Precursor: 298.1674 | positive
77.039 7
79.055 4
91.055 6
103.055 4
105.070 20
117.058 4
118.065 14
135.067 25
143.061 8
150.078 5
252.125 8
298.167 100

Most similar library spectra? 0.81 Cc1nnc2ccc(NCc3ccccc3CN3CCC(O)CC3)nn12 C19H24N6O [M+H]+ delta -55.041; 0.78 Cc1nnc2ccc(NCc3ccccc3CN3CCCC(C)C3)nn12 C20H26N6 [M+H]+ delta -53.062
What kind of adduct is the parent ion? [M+H]+
Assigned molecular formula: C16H19N5O
Which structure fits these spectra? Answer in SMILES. CCOCc1ccccc1CNc1ccc2nc(C)nn2n1
MS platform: Bruker timsTOF Pro 2
Which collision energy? stepped 20/40/60 eV
